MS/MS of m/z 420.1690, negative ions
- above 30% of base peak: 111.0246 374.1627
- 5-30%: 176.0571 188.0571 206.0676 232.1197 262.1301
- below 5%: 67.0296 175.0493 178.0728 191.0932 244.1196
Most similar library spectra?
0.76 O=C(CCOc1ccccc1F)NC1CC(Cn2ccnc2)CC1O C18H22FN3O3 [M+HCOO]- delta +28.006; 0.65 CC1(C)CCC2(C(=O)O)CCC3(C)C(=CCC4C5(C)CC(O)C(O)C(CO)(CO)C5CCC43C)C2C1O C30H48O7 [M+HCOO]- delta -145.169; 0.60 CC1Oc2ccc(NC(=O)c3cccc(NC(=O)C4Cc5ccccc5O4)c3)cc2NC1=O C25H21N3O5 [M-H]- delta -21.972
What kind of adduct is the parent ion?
[M+HCOO]-
So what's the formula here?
C18H22FN5O3
Exercise: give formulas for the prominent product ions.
374.1627 C18H21FN5O3-; 262.1301 C12H16N5O2-; 206.0676 C8H8N5O2-; 191.0932 C9H11N4O-; 178.0728 C7H8N5O-; 111.0246 C6H4FO-
Compound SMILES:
CC(C)(C)n1ncc2c(=O)[nH]c(NCC(O)COc3ccc(F)cc3)nc21
Instrument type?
Orbitrap ID-X
Which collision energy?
NCE 15/20/60 merged
